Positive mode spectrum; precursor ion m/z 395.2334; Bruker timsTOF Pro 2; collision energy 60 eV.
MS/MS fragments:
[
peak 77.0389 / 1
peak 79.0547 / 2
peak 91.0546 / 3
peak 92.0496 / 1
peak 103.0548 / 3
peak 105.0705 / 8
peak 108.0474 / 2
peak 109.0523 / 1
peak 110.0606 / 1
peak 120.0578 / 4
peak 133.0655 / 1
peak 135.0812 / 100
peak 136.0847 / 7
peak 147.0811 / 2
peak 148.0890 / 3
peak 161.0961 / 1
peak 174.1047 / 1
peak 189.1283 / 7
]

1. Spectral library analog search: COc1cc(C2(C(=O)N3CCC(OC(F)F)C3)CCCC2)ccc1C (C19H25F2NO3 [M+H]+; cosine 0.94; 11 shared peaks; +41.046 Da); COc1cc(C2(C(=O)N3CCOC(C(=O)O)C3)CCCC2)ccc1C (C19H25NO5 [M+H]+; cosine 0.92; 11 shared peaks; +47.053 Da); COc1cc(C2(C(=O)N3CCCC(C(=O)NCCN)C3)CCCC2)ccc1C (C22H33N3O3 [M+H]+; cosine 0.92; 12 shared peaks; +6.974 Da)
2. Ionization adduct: [M+H]+
3. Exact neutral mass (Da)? 394.2256
4. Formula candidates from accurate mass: C24H30N2O3 (+1.2 ppm), C16H34N4O5S (+2.9 ppm), C17H35N2O6P (+7.2 ppm); 54 CHNOPSFCl formulas within 10 ppm
5. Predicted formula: C24H30N2O3
6. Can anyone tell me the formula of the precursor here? C24H31N2O3+
7. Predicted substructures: amide; methoxy; benzene ring; pyridine; pyrrolidine
8. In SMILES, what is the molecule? COc1cc(C2(C(=O)N3CCC(OCc4ccncc4)C3)CCCC2)ccc1C
